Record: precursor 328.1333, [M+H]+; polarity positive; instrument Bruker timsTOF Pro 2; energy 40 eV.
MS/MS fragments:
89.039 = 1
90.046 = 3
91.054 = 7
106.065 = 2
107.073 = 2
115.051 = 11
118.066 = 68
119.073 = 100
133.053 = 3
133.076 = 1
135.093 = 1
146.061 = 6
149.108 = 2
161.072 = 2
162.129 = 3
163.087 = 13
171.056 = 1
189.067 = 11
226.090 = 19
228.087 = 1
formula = C14H21N3O4S
smiles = CNC(=O)NC(=O)CNc1cccc(CS(=O)(=O)C(C)C)c1
